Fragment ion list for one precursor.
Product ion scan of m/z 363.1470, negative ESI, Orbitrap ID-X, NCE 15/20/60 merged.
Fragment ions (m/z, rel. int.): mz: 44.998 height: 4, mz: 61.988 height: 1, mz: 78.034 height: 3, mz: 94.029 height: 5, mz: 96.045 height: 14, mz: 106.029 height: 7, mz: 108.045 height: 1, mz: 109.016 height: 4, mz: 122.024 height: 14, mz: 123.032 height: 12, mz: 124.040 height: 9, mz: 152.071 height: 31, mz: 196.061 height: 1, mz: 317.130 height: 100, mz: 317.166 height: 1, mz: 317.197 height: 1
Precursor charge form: [M+Cl]-
Formula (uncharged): C19H24N2O3
Present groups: amide, benzene ring, furan
Which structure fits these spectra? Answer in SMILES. CC(C)(C)c1ccc(C(=O)NCCCNC(=O)c2ccco2)cc1
